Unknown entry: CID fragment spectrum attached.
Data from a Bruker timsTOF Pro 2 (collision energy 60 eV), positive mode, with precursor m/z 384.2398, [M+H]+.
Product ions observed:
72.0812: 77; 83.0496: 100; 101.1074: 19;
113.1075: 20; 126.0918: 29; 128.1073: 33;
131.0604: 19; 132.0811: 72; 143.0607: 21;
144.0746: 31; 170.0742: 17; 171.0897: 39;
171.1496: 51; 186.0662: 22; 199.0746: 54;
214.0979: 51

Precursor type [M+H]+; M(neutral) = 384.2398 - 1.0073 = 383.2325 Da.
Accurate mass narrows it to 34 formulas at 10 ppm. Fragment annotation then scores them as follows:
C21H29N5O2 +1.0 ppm, 87%
C18H30FN5O3 -1.9 ppm, 73%
C13H33N7O4S +2.7 ppm, 69%
C19H34N3O3P -3.3 ppm, 73%
Taking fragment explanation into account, C21H29N5O2 ranks highest (+1.0 ppm; RDBE 10).
Explained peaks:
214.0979 C12H12N3O+, loss of C9H18N2O
186.0662 C10H8N3O+, loss of C11H22N2O
171.1496 C9H19N2O+, loss of C12H11N3O
143.0607 C9H7N2+, loss of C12H23N3O2
128.1073 C7H14NO+, loss of C14H16N4O
126.0918 C7H12NO+, loss of C14H18N4O
113.1075 C6H13N2+, loss of C15H17N3O2
83.0496 C5H7O+, loss of C16H23N5O
72.0812 C4H10N+, loss of C17H20N4O2
Fragment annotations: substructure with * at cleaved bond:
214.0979 *C(=O)Nc1cnn(-c2ccccc2)c1CC
186.0662 *C(=O)Nc1cnn(-c2ccccc2)c1*
171.1496 *N1CCN(CC)C2(CCOC2)C1
143.0607 *c1cnn(-c2ccccc2)c1*
With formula C21H29N5O2, the structure that explains the spectrum is CCc1c(NC(=O)N2CCN(CC)C3(CCOC3)C2)cnn1-c1ccccc1.
